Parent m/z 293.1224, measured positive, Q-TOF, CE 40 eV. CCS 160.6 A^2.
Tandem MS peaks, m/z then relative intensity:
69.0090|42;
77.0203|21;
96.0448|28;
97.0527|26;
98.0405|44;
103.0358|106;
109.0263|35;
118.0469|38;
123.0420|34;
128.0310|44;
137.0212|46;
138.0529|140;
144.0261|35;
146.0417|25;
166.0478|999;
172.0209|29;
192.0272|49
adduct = [M+H]+
formula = C11H15F3N4O2
name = rac-(3R,4R)-1-[3-(propan-2-yl)-1,2,4-oxadiazol-5-yl]-4-(trifluoromethyl)pyrrolidine-3-carboxamide
smiles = C1C(C(F)(F)F)C(C(N)=O)CN1c1nc(C(C)C)no1
